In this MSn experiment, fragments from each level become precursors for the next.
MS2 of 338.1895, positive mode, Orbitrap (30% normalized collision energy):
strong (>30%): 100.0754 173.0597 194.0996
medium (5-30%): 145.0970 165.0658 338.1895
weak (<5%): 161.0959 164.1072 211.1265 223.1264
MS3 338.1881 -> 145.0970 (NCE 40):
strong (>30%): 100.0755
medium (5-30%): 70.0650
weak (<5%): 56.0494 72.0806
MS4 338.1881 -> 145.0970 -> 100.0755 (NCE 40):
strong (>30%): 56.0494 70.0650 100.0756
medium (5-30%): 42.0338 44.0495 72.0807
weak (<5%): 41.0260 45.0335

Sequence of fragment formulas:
C17H28N3O2S+ -(C11H15NS)-> C6H13N2O2+ -(CH3NO)-> C5H10NO+
Adduct: [M+H]+
Formula: C17H27N3O2S
Smiles: O=C(CN1CCOCC1)NCCc1nc(C2CCCCC2)cs1
